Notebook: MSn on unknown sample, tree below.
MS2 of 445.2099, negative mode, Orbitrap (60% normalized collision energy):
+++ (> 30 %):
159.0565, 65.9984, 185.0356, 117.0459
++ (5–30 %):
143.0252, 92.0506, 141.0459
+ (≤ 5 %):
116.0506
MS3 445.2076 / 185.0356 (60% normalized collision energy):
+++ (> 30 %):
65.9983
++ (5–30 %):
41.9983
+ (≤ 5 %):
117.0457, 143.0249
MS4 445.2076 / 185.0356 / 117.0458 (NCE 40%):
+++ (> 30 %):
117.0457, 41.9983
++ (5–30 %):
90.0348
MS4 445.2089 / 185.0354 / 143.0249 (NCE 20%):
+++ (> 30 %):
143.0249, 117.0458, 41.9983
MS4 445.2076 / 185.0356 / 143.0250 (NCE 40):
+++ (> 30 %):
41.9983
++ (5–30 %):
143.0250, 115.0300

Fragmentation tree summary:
C22H29N4O6-, minus C12H24N2O4 gives C10H5N2O2-, minus C3O2 gives C7H5N2-
C22H29N4O6-, minus C12H24N2O4 gives C10H5N2O2-, minus C2H2O gives C8H3N2O-
C22H29N4O6-, minus C12H24N2O4 gives C10H5N2O2-, minus C2H2O gives C8H3N2O-
Adduct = [M-H]-
Formula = C22H30N4O6
Smiles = CC(C)(C)OC(=O)Nc1ccc(-c2cc(C(=O)NCCCCCCC(=O)NO)no2)cc1
